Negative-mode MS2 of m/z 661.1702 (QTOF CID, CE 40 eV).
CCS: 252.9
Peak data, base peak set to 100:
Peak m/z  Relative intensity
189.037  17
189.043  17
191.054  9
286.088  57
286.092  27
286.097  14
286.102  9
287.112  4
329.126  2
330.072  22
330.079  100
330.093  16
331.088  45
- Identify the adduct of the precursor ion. [2M-H]-
- Mass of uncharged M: 331.0878
- What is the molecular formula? C17H17NO4S
- Top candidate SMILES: COc1ccc(-c2ccc(CNC(=O)C3(C(=O)O)CC3)s2)cc1
